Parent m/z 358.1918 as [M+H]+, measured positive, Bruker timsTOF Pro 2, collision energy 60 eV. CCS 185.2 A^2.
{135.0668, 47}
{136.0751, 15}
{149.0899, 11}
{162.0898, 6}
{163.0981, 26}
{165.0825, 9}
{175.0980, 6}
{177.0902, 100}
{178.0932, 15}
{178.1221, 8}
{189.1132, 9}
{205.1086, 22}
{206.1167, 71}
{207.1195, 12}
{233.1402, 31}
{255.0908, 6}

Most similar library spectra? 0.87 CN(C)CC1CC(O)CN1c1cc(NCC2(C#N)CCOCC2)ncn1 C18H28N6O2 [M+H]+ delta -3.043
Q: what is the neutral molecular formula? C15H27N5O3S
SMILES: CN(C)CC1CC(O)CN1c1cc(NCCCS(C)(=O)=O)ncn1
